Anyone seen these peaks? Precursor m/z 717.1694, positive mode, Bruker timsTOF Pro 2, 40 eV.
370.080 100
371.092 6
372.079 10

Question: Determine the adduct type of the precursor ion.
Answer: [2M+Na]+
Question: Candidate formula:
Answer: C17H15F2N3OS
